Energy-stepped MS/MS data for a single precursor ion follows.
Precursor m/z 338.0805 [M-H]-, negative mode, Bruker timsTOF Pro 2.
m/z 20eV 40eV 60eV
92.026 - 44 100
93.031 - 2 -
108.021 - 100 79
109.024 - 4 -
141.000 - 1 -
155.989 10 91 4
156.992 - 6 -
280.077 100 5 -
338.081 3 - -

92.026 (C4H2N3-) becomes the base peak at high energy, while 280.077 (C12H14N3O3S-) holds that role at low energy.
FRAGMENTS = 280.077 C12H14N3O3S-, 155.989 C4H2N3O2S-, 92.026 C4H2N3-
FORMULA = C14H17N3O5S
SMILES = n1(C)cc(N(CC)S(=O)(=O)c2ccc(OCC(=O)O)cc2)cn1
